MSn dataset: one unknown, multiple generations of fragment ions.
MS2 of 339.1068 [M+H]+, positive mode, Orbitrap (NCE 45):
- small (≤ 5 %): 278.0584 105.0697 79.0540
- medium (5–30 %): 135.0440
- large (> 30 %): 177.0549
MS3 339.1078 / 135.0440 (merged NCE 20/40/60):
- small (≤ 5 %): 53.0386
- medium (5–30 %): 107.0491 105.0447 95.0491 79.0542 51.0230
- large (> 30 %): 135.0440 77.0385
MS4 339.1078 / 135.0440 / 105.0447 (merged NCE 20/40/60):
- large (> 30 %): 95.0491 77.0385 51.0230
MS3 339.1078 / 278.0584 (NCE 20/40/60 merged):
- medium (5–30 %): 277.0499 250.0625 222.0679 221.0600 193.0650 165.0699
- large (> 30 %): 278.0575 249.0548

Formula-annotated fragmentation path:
C16H19O8+, minus C8H12O6 gives C8H7O2+
1. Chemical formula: C16H18O8
2. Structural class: Phenylpropanoids and polyketides > Coumarins and derivatives > Coumarin glycosides
3. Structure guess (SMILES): Cc1cccc2oc(=O)cc(OC3OC(CO)C(O)C(O)C3O)c12
4. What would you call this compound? Gerberinside
